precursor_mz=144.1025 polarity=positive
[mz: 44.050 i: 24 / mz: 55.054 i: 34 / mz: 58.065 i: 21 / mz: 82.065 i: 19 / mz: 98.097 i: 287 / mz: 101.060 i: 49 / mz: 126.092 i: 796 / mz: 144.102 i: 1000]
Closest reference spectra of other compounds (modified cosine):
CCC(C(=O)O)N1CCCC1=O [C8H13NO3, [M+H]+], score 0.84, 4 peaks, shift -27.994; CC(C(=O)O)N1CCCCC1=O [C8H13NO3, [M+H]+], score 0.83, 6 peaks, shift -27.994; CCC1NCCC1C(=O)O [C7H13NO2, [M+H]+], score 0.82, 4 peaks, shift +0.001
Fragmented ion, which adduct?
[M+H]+
Candidate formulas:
C7H13NO2 (+4.2 ppm)
Which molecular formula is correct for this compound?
C7H13NO2
Identify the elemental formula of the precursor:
C7H14NO2+
Peak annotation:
126.092 C7H12NO+; 101.060 C5H9O2+; 98.097 C6H12N+; 55.054 C4H7+
Neutral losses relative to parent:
H2O (water) to 126.092; CH2O2 (formic acid (or H2O + CO)) to 98.097
Functional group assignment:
carboxylic acid, secondary amine, piperidine
Elucidated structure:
CC1NCCCC1C(=O)O
MS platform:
Orbitrap ID-X
Collision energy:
NCE 20
